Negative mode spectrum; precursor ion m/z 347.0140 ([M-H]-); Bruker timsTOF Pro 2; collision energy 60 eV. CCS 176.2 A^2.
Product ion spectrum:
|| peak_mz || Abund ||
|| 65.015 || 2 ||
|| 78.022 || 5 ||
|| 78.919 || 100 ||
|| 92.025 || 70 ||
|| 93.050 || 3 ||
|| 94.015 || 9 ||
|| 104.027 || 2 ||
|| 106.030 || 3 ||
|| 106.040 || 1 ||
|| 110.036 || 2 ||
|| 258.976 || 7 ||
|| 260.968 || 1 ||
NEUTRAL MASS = 348.0222
PRECURSOR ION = C14H12BrN4O2-
FRAGMENTS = 94.015 C4H2N2O-, 92.025 C4H2N3-, 78.919 Br-
DIAGNOSTIC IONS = 78.919 = bromide
FORMULA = C14H13BrN4O2
RDBE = 10
GROUPS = amide; lactam; benzene ring; piperazine; pyrazole; aryl bromide
SMILES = O=C1NCCN(C(=O)c2cn[nH]c2)C1c1cccc(Br)c1
